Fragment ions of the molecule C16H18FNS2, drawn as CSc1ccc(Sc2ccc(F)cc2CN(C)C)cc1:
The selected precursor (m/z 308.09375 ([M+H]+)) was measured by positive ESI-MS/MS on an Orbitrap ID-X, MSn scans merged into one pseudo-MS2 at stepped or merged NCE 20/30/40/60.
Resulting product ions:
TALL, 30-100%: 215.03260 [C13H8FS+],183.06045,195.02626 [C13H7S+]
MEDIUM, 5-30%: 216.04039 [C13H9FS+],181.04482,163.05415,182.05269,151.05416,170.05266,133.04472 [C9H6F+],150.04633,157.04470
SHORT, 0-5%: 171.06051,161.03852
